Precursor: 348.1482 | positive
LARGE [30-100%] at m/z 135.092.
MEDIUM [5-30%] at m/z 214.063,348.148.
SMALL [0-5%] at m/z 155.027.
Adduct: [M+H]+
Formula: C18H22ClN3O2
Name: 2-(2-chloro-6-methoxyphenyl)-N-methyl-N-(1-methyl-4,5,6,7-tetrahydro-1H-indazol-4-yl)acetamide
Smiles: COc1cccc(Cl)c1CC(=O)N(C)C1CCCc2c1cnn2C
Instrument: Bruker timsTOF Pro 2
Collision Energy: 20 eV
Ccs: 261.6
